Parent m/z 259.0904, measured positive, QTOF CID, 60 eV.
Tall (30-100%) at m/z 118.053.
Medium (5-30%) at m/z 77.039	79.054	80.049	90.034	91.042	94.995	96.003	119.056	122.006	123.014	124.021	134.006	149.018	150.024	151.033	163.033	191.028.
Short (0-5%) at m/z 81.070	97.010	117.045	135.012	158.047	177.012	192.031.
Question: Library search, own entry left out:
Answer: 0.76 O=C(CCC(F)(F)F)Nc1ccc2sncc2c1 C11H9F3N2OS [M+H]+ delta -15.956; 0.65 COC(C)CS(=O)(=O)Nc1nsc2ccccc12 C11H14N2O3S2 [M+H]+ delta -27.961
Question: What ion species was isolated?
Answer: [M+H]+
Question: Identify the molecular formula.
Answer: C14H14N2OS
Question: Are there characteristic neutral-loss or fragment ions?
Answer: 77.039 = phenyl
Question: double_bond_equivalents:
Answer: 9
Question: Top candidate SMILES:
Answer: c1cc2sncc2cc1NC(=O)CCCCC#C
